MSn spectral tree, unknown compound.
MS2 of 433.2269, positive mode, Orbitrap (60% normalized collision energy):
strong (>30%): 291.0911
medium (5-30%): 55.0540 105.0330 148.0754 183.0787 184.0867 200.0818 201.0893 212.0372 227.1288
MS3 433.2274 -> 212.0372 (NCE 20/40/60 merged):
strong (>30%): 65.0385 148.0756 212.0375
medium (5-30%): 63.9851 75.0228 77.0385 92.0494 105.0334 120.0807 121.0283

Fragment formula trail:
C22H33N4O3S+ -(C13H23N3)-> C9H10NO3S+
adduct: [M+H]+
formula: C22H32N4O3S
smiles: CCN(C1CCCCC1)S(=O)(=O)c1ccc(C(=O)Nc2cc(C)nn2C(C)C)cc1
